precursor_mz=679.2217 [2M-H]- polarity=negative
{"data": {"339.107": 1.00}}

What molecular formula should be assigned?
C15H15F3N4O2
Q: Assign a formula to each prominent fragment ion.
339.107 C15H14F3N4O2-
Which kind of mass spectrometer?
Bruker timsTOF Pro 2
CE:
20 eV
Collision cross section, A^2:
240.8
